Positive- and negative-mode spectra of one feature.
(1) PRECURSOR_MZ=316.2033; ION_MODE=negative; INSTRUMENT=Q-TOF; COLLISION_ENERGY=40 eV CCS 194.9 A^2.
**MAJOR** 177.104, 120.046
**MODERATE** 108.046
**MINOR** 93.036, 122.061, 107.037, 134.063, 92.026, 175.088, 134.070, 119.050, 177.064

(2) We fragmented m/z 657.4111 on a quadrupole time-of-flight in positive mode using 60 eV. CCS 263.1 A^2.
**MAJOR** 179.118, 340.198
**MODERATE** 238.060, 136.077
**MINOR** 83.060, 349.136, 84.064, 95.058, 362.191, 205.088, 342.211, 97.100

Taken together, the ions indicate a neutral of 317.2106 from 316.2033 as [M-H]-; 317.2109 from 657.4111 as [2M+Na]+.
Formula: C18H27N3O2
Fragments: from the [2M+Na]+ precursor, 179.118 C10H15N2O+; 136.077 C8H10NO+; 83.060 C4H7N2+
Smiles: CC1(C)CCCC1NC(=O)N1CCN(c2cccc(O)c2)CC1
